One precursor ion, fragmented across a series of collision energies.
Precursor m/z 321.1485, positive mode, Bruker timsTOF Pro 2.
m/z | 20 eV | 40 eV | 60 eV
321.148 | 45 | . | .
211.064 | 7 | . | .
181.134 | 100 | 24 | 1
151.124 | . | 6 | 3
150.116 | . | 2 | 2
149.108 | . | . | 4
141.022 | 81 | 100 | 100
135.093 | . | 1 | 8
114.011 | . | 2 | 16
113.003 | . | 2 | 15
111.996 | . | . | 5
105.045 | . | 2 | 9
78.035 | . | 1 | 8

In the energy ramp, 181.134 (C10H17N2O+) starts as the base peak and 141.022 (C6H6ClN2+) ends as it.
1. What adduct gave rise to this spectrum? [M+H]+
2. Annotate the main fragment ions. 181.134 C10H17N2O+; 141.022 C6H6ClN2+; 114.011 C5H5ClN+
3. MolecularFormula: C16H21ClN4O
4. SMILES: Cc1nn(C)c(C)c1C1OCCC1CNc1ccncc1Cl
